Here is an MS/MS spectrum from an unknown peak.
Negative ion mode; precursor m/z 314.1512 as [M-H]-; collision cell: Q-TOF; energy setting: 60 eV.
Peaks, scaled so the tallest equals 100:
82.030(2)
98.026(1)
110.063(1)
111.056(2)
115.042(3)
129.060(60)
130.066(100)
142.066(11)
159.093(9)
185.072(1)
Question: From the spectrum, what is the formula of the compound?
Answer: C17H21N3O3
Question: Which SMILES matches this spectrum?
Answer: CC(=O)N1CC(O)CC1C(=O)NCCc1cccc2[nH]ccc12
